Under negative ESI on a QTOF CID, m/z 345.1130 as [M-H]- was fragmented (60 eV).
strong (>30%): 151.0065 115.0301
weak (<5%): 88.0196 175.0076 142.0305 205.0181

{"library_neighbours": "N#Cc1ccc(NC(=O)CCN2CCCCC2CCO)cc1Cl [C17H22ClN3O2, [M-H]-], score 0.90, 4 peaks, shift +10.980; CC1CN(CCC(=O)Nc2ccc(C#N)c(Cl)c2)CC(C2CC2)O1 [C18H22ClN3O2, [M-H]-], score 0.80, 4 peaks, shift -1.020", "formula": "C17H19ClN4O2", "groups": "amide, lactam, tertiary amine, nitrile, benzene ring, pyrrolidine, aryl chloride", "smiles": "N#Cc1ccc(NC(=O)CCN2C3CCC2CC(=O)NC3)cc1Cl"}
